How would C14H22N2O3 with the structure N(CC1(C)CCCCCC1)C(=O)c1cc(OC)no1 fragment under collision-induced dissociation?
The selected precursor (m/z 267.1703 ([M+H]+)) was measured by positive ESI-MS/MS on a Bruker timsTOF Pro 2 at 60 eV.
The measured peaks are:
68.0122 4 C3H2NO+
68.9971 6 C3HO2+
69.0702 23 C5H9+
70.0290 11 C3H4NO+
79.0548 6 C6H7+
81.0698 6 C6H9+
83.0003 38 C3HNO2+
83.0858 17 C6H11+
85.0163 11 C3H3NO2+
86.0237 4 C3H4NO2+
126.0198 100 C5H4NO3+
143.0427 3
